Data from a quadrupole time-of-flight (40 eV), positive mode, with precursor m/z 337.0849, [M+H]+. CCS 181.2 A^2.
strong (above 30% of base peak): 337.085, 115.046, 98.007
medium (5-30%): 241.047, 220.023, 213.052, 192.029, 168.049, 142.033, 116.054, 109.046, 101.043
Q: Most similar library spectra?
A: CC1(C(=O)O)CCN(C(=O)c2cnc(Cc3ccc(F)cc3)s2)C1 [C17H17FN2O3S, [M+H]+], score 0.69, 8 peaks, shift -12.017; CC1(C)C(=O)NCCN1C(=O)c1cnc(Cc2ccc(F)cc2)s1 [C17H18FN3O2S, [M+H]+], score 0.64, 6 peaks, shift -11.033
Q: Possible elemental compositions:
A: C10H14ClF5N4O (0.0 ppm), C12H20ClF3O3S (+0.7 ppm), C16H17FN2OS2 (+2.9 ppm), C11H10ClFN10 (+4.1 ppm), C14H19F2O3PS (+4.7 ppm); 104 CHNOPSFCl formulas within 10 ppm
Q: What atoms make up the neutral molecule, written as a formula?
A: C16H17FN2OS2
Q: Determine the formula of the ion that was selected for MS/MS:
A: C16H18FN2OS2+
Q: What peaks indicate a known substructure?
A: 109.046 = fluorobenzyl
Q: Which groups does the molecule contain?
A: amide, thioether, benzene ring, thiazole, aryl fluoride
Q: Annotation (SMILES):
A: O=C(c1cnc(Cc2ccc(F)cc2)s1)N1CCCSCC1
Q: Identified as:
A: 4-{2-[(4-fluorophenyl)methyl]-1,3-thiazole-5-carbonyl}-1,4-thiazepane
